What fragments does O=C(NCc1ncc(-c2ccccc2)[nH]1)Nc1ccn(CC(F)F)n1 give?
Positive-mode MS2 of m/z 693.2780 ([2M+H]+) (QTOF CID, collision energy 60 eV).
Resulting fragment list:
200.087 | 45
174.103 | 69 (C10H12N3+)
174.045 | 96
157.076 | 999 (C10H9N2+)
145.078 | 40
